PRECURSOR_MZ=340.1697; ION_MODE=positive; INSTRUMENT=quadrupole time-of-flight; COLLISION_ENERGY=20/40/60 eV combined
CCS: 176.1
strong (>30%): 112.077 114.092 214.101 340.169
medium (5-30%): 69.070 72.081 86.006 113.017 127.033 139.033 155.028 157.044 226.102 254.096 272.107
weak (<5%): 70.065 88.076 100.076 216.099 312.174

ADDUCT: [M+H]+
FRAGMENTS: 214.101 C9H16N3OS+; 114.092 C6H12NO+; 112.077 C6H10NO+
FORMULA: C16H25N3O3S
SMILES: CN1CCOC(CN(C(=O)COC2CCCC2)c2nccs2)C1
NAME: 2-(cyclopentyloxy)-N-[(4-methylmorpholin-2-yl)methyl]-N-(1,3-thiazol-2-yl)acetamide
